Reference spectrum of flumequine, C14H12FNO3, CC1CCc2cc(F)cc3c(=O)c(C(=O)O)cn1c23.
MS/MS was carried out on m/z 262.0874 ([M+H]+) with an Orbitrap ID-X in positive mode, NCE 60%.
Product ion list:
**abundant (30-100%)** 220.0411; 238.0516; 262.0881
**less abundant (5-30%)** 146.0403; 174.0354; 202.0305; 244.0776
**low abundance (0-5%)** 176.0875; 192.0459
